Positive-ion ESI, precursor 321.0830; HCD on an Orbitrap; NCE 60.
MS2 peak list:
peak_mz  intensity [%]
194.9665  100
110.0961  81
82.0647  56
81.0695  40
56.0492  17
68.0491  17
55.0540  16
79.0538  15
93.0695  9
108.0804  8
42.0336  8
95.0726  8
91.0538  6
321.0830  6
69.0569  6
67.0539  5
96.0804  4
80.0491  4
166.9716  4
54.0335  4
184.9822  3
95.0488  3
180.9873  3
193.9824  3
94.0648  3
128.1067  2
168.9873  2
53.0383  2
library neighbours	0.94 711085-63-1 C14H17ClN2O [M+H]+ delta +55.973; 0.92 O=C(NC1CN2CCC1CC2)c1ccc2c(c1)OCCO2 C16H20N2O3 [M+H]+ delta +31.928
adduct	[M+H]+
candidate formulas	C16H17ClN2OS (+2.2 ppm), C14H16N4OS2 (-2.6 ppm), C21H14ClF (-3.4 ppm); 40 CHNOPSFCl formulas within 5 ppm
formula	C16H17ClN2OS
precursor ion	C16H18ClN2OS+
rdbe	9
class	1-benzothiophenes
smiles	O=C(NC1CN2CCC1CC2)c1cc2cccc(Cl)c2s1
name	Encenicline
